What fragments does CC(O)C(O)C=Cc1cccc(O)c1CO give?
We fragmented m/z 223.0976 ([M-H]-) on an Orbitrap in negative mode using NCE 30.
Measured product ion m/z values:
131.0499:66 = C9H7O-, 133.0657:11 = C9H9O-, 143.0499:68 = C10H7O-, 149.0605:59 = C9H9O2-, 151.0762:22 = C9H11O2-,
161.0605:100 = C10H9O2-, 177.0555:33 = C10H9O3-, 179.0703:9 = C10H11O3-
